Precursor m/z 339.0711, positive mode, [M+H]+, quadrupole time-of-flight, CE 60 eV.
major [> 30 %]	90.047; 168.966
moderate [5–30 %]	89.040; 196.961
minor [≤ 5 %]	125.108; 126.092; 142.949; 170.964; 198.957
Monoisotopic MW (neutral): 338.0630. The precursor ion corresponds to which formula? C15H20BrN2O2+. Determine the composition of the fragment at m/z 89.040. C7H5+. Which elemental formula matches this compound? C15H19BrN2O2. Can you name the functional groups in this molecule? amide, lactam, benzene ring, aryl bromide. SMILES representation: Cc1c(Br)cccc1C(=O)NC(C)CN1CCCC1=O.
